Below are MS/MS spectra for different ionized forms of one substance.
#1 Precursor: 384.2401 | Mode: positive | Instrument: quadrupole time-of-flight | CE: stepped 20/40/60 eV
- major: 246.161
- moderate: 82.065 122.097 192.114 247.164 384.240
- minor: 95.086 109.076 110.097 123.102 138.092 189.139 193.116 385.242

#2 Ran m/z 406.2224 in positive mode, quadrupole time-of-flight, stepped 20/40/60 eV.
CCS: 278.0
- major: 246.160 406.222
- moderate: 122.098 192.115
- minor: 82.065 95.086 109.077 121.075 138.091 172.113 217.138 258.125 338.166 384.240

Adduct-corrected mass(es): 383.2328 from 384.2401 as [M+H]+; 383.2332 from 406.2224 as [M+Na]+.
Q: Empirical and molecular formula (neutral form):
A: C21H29N5O2
Q: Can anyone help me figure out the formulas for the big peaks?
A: from the [M+Na]+ precursor, 246.160 C14H20N3O+, 192.115 C10H14N3O+, 122.098 C8H12N+, 109.077 C6H9N2+
Q: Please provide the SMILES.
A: C1CCC(c2noc(CN3CC4CCCC4(c4nc(CC5CC5)no4)C3)n2)C1
